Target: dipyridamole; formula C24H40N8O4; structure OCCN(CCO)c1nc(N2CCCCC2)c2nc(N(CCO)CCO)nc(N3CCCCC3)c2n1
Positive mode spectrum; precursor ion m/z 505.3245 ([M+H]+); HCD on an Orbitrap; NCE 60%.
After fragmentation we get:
strong (>30%): 385.2460 [C19H29N8O+] 429.2721 [C21H33N8O2+]
medium (5-30%): 114.0546 348.2135 [C16H26N7O2+] 302.1726 [C14H20N7O+] 346.1967 316.1880 [C15H22N7O+] 399.2612 [C20H31N8O+]
